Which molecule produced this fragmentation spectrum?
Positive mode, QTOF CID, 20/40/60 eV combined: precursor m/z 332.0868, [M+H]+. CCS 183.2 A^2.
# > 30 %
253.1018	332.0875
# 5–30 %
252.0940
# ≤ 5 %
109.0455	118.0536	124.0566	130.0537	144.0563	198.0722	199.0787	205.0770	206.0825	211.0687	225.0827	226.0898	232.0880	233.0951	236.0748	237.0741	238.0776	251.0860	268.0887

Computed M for [M+H]+: 332.0868 - 1.0073 = 331.0795
10 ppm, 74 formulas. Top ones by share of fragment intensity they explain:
C10H13F4N3O5 +1.2 ppm, 99%
C16H14FN3O2S +1.4 ppm, 100%
C13H15F2N3O3S -2.1 ppm, 100%
C14H16F2NO4P +3.1 ppm, 100%
C13H12F3N3O4 +4.6 ppm, 100%
Explained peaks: C16H14FN3O2S ties C13H12F3N3O4. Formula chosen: C16H14FN3O2S (+1.4 ppm, RDBE 11).
Formulas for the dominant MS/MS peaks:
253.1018 C15H12FN3+, loss of CH3O2S
252.0940 C15H11FN3+, loss of CH4O2S
238.0776 C14H9FN3+, loss of C2H6O2S
Structural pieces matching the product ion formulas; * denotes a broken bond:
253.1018 *c1ccc2ncnc(Nc3ccc(F)c(C)c3)c2c1
252.0940 *c1ccc2ncnc(Nc3ccc(F)c(C)c3)c2c1
238.0776 *c1ccc2ncnc(Nc3ccc(F)c(*)c3)c2c1
Output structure Cc1cc(Nc2ncnc3ccc(S(C)(=O)=O)cc23)ccc1F, formula C16H14FN3O2S.
